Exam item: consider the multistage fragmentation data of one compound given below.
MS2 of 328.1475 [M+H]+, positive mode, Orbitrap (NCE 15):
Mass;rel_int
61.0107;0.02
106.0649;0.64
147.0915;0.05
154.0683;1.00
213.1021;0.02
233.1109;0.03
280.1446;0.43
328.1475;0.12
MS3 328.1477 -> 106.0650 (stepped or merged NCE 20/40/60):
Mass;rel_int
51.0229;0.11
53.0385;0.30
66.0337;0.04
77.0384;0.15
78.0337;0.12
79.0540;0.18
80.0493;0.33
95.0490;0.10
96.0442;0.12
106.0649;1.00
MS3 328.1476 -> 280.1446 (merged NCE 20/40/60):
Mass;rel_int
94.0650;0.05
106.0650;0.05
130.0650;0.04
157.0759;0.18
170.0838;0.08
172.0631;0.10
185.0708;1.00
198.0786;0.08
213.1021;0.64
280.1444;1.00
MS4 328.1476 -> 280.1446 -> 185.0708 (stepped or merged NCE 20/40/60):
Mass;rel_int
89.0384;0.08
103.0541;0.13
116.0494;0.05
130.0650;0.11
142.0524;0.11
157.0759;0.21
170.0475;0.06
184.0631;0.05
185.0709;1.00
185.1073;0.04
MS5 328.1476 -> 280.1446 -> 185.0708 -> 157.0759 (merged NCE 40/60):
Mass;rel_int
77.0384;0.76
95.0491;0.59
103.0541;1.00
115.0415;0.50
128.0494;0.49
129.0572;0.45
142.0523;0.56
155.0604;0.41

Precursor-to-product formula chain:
C18H22N3OS+ -(C11H14N2OS)-> C7H8N+
C18H22N3OS+ -(CH4S)-> C17H18N3O+ -(C6H9N)-> C11H9N2O+ -(CO)-> C10H9N2+
Chemical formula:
C18H21N3OS
Give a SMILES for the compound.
CSCCC(C(=O)Nc1ccc2c(ccn2C)c1)n1cccc1
Name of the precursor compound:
N-(1-methyl-1H-indol-5-yl)-4-(methylsulfanyl)-2-(1H-pyrrol-1-yl)butanamide
